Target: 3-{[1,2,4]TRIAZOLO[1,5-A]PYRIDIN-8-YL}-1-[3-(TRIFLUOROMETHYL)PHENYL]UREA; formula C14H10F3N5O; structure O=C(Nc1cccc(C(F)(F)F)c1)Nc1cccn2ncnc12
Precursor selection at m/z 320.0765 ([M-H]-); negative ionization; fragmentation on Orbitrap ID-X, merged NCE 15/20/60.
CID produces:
# Product m/z,intensity,label
106.0405,5,
133.0511,100,C6H5N4-
160.0372,7,C7H5F3N-
320.0763,6,C14H9F3N5O-
